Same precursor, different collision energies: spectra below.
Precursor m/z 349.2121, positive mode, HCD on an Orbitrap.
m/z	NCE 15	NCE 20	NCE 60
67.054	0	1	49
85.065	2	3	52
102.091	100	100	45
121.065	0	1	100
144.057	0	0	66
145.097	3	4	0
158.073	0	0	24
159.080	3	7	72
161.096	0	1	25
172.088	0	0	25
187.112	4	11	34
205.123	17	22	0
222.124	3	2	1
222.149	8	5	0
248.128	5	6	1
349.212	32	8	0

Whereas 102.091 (C5H12NO+) is the most intense fragment under gentle conditions, 121.065 (C8H9O+) prevails under harsh ones.
Question: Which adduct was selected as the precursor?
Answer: [M+H]+
Question: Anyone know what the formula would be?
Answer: C19H28N2O4
Question: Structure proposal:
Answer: COc1ccc(C2(CNC(=O)NC3CCOCC3)CCOCC2)cc1
